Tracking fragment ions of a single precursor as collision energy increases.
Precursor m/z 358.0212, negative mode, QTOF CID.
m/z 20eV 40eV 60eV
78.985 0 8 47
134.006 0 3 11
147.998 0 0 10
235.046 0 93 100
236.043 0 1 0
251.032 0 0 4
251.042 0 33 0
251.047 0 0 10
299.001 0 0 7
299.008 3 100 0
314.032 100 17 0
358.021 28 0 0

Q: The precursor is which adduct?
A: [M-H]-
Q: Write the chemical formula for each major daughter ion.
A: 314.032 C16H12NO2S2-; 299.008 C15H9NO2S2-; 78.985 CH3O2S-
Q: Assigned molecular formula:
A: C17H13NO4S2
Q: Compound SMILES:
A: CS(=O)(=O)c1ccc(-c2csc(-c3cccc(C(=O)O)c3)n2)cc1
